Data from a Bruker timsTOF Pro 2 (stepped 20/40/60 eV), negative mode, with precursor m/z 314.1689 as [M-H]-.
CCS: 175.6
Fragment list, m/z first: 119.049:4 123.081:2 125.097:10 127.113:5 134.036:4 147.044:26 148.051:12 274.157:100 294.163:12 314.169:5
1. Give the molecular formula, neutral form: C15H23F2N3O2
2. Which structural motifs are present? amide, pyrazole
3. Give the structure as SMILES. O=C(COC1CCCCC1CC)Nc1c(C(F)F)n[nH]c1C
